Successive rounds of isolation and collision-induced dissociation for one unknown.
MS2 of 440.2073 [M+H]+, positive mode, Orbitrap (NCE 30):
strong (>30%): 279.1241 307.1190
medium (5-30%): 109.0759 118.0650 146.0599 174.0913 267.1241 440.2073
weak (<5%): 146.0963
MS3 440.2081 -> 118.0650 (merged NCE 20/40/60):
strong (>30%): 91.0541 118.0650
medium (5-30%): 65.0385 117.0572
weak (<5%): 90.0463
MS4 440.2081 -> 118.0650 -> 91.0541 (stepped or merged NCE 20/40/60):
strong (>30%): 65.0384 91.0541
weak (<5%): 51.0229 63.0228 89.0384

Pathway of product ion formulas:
C26H26N5O2+ -(C18H18N4O2)-> C8H8N+ -(CHN)-> C7H7+
Which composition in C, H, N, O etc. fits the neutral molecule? C26H25N5O2
Best-matching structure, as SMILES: Cc1cc(C)n(-c2nc(-c3ccccc3)cc(=O)n2CC(=O)N2CCCc3ccccc32)n1
